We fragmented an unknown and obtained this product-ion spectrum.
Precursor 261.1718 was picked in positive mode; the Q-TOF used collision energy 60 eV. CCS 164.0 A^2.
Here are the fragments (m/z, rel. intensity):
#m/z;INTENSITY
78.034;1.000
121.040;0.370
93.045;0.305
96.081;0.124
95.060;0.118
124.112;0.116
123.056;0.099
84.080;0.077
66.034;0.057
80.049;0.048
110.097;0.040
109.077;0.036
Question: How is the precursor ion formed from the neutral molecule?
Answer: [M+H]+
Question: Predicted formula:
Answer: C14H20N4O
Question: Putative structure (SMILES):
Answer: CC1CN2CCCC2CN1C(=O)c1cnccc1N
